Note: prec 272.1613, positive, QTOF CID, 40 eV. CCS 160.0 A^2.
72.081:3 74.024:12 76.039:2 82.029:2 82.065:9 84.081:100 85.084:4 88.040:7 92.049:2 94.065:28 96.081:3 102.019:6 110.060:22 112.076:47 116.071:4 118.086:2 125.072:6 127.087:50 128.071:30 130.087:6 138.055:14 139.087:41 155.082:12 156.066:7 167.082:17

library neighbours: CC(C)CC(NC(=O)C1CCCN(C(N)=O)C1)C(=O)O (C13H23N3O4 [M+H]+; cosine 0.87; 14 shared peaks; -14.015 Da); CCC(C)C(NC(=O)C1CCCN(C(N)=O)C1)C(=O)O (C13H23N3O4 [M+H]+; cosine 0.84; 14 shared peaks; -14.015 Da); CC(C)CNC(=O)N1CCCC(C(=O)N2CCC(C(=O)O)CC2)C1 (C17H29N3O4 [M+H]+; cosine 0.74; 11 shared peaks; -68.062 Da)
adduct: [M+H]+
formula: C12H21N3O4
fragments: 167.082 C8H11N2O2+; 139.087 C7H11N2O+; 128.071 C6H10NO2+; 127.087 C6H11N2O+; 112.076 C6H10NO+; 110.060 C6H8NO+; 94.065 C6H8N+; 84.081 C5H10N+
smiles: C1CCN(C(N)=O)CC1C(=O)N(CC(=O)O)C(C)C
